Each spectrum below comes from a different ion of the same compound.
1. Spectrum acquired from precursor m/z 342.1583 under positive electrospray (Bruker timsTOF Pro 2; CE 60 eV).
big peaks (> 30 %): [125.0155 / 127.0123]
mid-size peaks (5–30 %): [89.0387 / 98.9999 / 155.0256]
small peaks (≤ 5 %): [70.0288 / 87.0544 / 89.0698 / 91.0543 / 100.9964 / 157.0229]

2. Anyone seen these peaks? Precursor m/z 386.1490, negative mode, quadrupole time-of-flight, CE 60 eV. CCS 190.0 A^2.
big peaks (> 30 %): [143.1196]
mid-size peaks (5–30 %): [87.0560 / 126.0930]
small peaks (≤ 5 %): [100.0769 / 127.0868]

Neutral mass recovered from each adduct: 341.1510 from 342.1583 as [M+H]+, 341.1508 from 386.1490 as [M+HCOO]-.
What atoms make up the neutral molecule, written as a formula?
C16H24ClN3O3
Which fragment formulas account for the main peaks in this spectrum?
from the [M+HCOO]- precursor, 143.1196 C7H15N2O-; 126.0930 C7H12NO-; 87.0560 C3H7N2O-
Tentative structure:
COc1cc(Cl)ccc1CNC(=O)NC(C)C(=O)NC(C)(C)C
